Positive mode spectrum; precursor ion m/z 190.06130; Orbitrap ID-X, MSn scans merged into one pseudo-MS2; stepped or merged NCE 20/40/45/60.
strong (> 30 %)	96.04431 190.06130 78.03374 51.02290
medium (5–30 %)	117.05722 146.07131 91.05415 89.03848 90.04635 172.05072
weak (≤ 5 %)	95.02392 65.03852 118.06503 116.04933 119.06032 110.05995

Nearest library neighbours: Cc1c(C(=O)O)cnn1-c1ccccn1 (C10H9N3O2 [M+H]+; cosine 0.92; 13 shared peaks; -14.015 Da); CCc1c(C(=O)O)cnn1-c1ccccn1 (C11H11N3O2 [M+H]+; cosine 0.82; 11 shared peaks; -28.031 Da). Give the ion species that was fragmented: [M+H]+. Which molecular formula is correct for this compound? C9H7N3O2. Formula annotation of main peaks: 172.05072 C9H6N3O+, 146.07131 C8H8N3+, 95.02392 C4H3N2O+, 78.03374 C5H4N+. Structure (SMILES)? c1nn(-c2ccccn2)cc1C(=O)O.
